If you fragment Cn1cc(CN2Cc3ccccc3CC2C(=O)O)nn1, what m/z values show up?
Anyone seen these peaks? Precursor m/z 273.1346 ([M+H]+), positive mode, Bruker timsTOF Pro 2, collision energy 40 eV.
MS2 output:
68.0503 12
103.0548 4
105.0703 8
115.0548 13
117.0635 14
130.0656 78
132.0812 100
158.0967 5
162.0920 8
168.0808 5
170.0972 6
Collision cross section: 161.8
